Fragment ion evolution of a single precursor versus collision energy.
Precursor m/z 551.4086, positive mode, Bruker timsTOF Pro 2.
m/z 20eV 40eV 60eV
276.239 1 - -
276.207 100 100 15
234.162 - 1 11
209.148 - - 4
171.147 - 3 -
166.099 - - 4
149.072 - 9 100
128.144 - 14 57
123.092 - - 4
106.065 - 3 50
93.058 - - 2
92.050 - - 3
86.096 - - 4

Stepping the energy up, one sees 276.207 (C16H26N3O+) lose its lead to 149.072 (C8H9N2O+).
Adduct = [2M+H]+
Fragments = 276.207 C16H26N3O+, 234.162 C13H20N3O+, 149.072 C8H9N2O+, 128.144 C8H18N+, 106.065 C7H8N+
Formula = C16H25N3O
Smiles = CC(C)N(CC1CCC1)C(=O)NCCc1cccnc1
